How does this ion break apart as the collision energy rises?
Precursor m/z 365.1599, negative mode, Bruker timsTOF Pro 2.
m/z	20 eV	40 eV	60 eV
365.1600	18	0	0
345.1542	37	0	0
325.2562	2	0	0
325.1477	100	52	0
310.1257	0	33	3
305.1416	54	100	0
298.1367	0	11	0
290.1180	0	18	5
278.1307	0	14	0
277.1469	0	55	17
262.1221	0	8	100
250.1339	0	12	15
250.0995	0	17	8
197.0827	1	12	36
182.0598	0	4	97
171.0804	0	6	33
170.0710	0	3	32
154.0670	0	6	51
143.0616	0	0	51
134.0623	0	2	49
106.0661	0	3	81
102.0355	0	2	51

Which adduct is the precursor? [M-H]-
For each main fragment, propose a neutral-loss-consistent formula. 345.1542 C18H19F2N4O-; 325.1477 C18H18FN4O-; 310.1257 C17H15FN4O-; 305.1416 C18H17N4O-; 278.1307 C17H16N3O-; 250.0995 C15H12N3O-; 197.0827 C11H9N4-; 171.0804 C12H11O-
Anyone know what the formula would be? C18H21F3N4O
SMILES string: C1(C(F)(F)F)CCCCC1C(=O)Nc1cccc(Nc2cnn(C)c2)c1
